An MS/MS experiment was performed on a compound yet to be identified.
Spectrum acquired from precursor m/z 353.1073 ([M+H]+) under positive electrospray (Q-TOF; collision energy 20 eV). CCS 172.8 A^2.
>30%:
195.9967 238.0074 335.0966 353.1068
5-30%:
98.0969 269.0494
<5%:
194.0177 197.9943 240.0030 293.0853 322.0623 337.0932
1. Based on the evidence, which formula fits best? C17H18ClFN2O3
2. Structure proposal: Cc1onc(-c2c(F)cccc2Cl)c1C(=O)N(C)C1CCCC1O
